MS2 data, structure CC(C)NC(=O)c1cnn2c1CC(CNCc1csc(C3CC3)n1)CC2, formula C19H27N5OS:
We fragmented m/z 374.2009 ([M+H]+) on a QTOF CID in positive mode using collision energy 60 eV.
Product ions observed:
intermediate [5–30 %]:
68.050 [C4H6N+] 81.045 [C4H5N2+] 94.065 106.065 [C7H8N+] 107.060 [C6H7N2+] 108.082 109.077 [C6H9N2+] 119.060 [C7H7N2+] 121.076 [C7H9N2+] 126.038 [C6H8NS+] 133.077 [C8H9N2+] 135.092 [C8H11N2+] 149.071 [C8H9N2O+] 153.049 [C7H9N2S+] 158.077 163.087 [C9H11N2O+] 258.107 [C14H16N3S+]
dominant [> 30 %]:
70.995 138.038 [C7H8NS+] 161.072 [C9H9N2O+]
Collision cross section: 193.9
